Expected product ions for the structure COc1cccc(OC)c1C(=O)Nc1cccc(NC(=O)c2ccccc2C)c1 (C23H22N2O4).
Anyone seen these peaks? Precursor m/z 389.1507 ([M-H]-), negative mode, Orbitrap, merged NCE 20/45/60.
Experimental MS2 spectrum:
# INTENSE (30-100%)
389.1503 [C23H21N2O4-]	251.0823 [C15H11N2O2-]
# MODERATE (5-30%)
108.0211	159.0194 [C8H3N2O2-]	133.0400 [C7H5N2O-]	61.9878	41.9980 [CNO-]	123.0447 [C7H7O2-]
# FAINT (0-5%)
137.0604 [C8H9O2-]	135.0082	93.0342 [C6H5O-]
